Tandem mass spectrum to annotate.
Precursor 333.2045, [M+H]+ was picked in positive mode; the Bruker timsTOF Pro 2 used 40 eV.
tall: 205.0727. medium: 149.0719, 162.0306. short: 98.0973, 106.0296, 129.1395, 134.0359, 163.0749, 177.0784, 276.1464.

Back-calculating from [M+H]+, 333.2045 - 1.0073 yields a neutral mass of 332.1972 Da.
Accurate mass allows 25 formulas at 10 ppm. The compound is C16H24N6O2 (+3.5 ppm, 8 rings plus double bonds).
Fragment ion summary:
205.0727 C9H9N4O2+, loss of C7H16N2
162.0306 C7H4N3O2+, loss of C9H21N3
Which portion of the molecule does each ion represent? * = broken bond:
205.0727 *CCNC(=O)c1ccc2n[nH]c(=O)n2c1
162.0306 *C(=O)c1ccc2n[nH]c(=O)n2c1
These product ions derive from CN1CCN(CCNC(=O)c2ccc3n[nH]c(=O)n3c2)CC1(C)C, molecular formula C16H24N6O2.
